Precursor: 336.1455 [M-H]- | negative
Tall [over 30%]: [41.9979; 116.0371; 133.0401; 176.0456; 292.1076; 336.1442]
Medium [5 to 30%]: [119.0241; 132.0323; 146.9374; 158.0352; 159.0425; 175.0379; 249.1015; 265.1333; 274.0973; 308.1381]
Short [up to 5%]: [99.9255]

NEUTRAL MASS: 337.1539
FORMULA: C18H19N5O2
FRAGMENTS: 292.1076 C17H14N3O2-; 274.0973 C17H12N3O-; 158.0352 C8H4N3O-; 41.9979 CNO-
DIAGNOSTIC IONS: 41.9979 = cyanate
SMILES: CC(C)(C)c1ccc(Oc2nnnn2-c2ccc(C(N)=O)cc2)cc1
INSTRUMENT: Orbitrap ID-X, MSn scans merged into one pseudo-MS2
COLLISION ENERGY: stepped or merged NCE 20/30/40/60
